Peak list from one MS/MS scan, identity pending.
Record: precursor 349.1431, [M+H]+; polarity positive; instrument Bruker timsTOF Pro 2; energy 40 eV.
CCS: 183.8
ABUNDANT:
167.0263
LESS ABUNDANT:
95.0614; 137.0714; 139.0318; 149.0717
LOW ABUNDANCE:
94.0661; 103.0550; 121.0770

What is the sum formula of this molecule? C17H21ClN4O2
Putative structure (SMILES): n1cc(CC(CNC(=O)c2cc(C)c(C)cc2Cl)C(N)=O)cn1C
Name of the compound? 3-[(2-chloro-4,5-dimethylphenyl)formamido]-2-[(1-methyl-1H-pyrazol-4-yl)methyl]propanamide
